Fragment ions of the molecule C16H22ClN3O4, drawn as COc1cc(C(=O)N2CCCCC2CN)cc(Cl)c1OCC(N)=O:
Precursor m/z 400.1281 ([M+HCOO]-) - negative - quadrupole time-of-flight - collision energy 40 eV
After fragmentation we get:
297.101: 100 / 282.077: 58
212.012: 47 / 281.093: 23
318.146: 11 / 157.007: 10
294.101: 10 / 196.988: 8
140.999: 7 / 141.982: 7
163.028: 7 / 178.051: 6
296.117: 5 / 322.094: 4
154.007: 3 / 308.081: 3
182.002: 3 / 139.086: 3
Ion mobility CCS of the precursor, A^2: 196.5
